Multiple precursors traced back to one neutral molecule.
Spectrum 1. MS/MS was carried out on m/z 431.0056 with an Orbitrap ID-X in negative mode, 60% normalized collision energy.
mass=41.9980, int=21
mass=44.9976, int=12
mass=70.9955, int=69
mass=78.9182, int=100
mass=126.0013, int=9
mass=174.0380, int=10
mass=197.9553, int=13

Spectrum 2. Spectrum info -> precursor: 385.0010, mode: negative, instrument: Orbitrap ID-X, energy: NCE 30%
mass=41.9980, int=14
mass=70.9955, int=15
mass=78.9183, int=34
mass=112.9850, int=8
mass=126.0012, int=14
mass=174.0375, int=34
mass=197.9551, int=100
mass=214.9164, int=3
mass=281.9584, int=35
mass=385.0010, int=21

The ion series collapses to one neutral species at 386.0074 from 431.0056 as [M+HCOO]-; 386.0083 from 385.0010 as [M-H]-.
- State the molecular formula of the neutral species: C18H15BrN2OS
- Give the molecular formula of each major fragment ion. from the [M-H]- precursor, 197.9551 C7H5BrNO-, 174.0375 C10H8NS-, 78.9183 Br-, 41.9980 CNO-
- Annotated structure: Cc1nc(-c2ccccc2)sc1CNC(=O)c1cccc(Br)c1
